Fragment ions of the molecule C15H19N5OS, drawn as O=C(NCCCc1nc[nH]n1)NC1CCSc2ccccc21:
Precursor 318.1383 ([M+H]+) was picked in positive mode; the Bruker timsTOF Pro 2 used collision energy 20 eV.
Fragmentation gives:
#MZ  INTENSITY
318.139  2.5
170.104  21.1
153.078  73.8
149.042  100.0
127.098  6.5
116.062  2.5
110.072  5.5
Collision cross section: 176.6
